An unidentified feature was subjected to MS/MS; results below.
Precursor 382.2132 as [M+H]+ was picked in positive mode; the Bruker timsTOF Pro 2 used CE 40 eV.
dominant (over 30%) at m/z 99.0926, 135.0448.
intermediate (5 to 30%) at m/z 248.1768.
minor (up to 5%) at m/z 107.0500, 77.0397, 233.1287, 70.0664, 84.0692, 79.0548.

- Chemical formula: C22H27N3O3
- Structure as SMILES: Cc1ccc(C(=O)N2CCN(CC(=O)Nc3cccc(C)c3C)CC2)c(O)c1
